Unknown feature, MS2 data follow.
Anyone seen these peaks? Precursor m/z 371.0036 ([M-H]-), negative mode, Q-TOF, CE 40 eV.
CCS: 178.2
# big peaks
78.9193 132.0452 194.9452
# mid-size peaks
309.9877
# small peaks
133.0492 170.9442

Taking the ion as [M-H]-, the neutral mass is 371.0036 + 1.0073 = 372.0109 Da.
Allowing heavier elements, C17H13BrN2O3 fits at -0.2 ppm (RDBE 12).
Can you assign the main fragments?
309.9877 C16H9BrNO-, loss of CH3NO2
194.9452 C8H4BrO-, loss of C9H8N2O2
132.0452 C8H6NO-, loss of C9H6BrNO2
78.9193 Br-, loss of C17H12N2O3; bromide
Putative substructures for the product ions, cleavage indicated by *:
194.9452 *c1cc2cccc(Br)c2o1
132.0452 *c1ccccc1CC(N)=O
These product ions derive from c1(CC(N)=O)ccccc1NC(=O)c1cc2cccc(Br)c2o1, molecular formula C17H13BrN2O3.
